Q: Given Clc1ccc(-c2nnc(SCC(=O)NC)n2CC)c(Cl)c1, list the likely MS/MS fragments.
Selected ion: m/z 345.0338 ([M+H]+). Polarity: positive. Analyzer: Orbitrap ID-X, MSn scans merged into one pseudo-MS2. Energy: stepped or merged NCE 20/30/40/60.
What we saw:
# mass abundance ion
1 100.018 0.12
2 136.007 0.10
3 164.001 0.11
4 170.976 0.26
5 171.971 0.59
6 172.956 0.54
7 172.967 0.09
8 198.982 0.30
9 226.977 0.07
10 257.965 0.16 C9H6Cl2N3S+
11 313.991 1.00 C12H10Cl2N3OS+
12 345.034 0.51 C13H15Cl2N4OS+
